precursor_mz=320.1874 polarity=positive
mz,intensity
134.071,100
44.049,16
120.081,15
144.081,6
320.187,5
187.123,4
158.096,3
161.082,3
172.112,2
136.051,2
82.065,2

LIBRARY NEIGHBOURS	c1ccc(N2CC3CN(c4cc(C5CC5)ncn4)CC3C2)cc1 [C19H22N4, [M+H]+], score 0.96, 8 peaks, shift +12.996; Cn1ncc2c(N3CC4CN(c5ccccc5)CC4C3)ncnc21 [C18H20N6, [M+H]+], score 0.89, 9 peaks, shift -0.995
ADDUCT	[M+H]+
FORMULA	C19H21N5
PRECURSOR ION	C19H22N5+
FRAGMENTS	187.123 C12H15N2+, 161.082 C8H9N4+, 134.071 C7H8N3+, 44.049 C2H6N+
SMILES	Cc1cc(N2CCN(c3nccc4ccccc34)CC2)nc(C)n1
INSTRUMENT	Orbitrap ID-X
COLLISION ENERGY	45% (normalized)
